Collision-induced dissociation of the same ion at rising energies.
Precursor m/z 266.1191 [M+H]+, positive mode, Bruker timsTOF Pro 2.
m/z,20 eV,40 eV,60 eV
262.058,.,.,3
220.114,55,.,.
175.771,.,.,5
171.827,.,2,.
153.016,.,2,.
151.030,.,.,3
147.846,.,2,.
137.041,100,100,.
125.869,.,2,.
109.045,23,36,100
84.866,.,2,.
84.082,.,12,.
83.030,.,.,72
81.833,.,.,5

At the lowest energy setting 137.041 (C8H6FO+) is the base peak; at the highest, 109.045 (C7H6F+) is.
What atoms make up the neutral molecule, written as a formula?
C14H16FNO3
Propose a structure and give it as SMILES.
Cc1ccc(C(=O)NC2(C(=O)O)CCCC2)cc1F
Which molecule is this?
1-(3-fluoro-4-methylbenzamido)cyclopentane-1-carboxylic acid
